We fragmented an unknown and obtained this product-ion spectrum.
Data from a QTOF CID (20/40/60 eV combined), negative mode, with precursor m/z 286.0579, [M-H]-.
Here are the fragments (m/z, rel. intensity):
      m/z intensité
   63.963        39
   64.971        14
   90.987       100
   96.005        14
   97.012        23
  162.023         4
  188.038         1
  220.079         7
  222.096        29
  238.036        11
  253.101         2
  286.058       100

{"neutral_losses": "O2S (sulfur dioxide) to 222.096", "formula": "C12H17NO3S2", "rdbe": "5", "groups": "amide, thiophene", "smiles": "CC(Cc1cccs1)NC(=O)C1CCS(=O)(=O)C1"}
